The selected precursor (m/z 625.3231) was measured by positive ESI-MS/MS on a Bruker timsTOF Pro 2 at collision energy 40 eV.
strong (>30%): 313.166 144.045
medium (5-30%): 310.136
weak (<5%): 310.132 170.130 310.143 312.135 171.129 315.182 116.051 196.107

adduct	[2M+H]+
formula	C17H20N4O2
fragments	313.166 C17H21N4O2+, 170.130 C8H16N3O+, 144.045 C9H6NO+
groups	amide, urea, benzene ring, indole, piperidine
smiles	C1(=O)NCCN1C1CCCN(C(=O)c2ccc3[nH]ccc3c2)C1
